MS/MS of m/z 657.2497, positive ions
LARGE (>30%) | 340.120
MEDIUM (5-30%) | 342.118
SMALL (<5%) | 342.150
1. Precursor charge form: [2M+Na]+
2. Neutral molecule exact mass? 317.1295
3. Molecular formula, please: C17H20ClN3O
4. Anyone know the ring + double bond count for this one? 9
5. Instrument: Bruker timsTOF Pro 2
6. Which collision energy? 40 eV
7. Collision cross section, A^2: 233.2
